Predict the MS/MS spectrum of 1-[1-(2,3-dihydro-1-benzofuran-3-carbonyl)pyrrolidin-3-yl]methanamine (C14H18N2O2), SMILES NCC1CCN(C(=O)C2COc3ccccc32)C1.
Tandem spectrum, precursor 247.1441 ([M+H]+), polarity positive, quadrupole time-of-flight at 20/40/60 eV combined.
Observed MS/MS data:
84.081; 0.12 <C5H10N+> | 91.055; 0.93 <C7H7+> | 101.108; 0.23 <C5H13N2+> | 119.049; 0.56 <C8H7O+> | 218.118; 0.04 <C13H16NO2+> | 247.145; 1.00 <C14H19N2O2+>
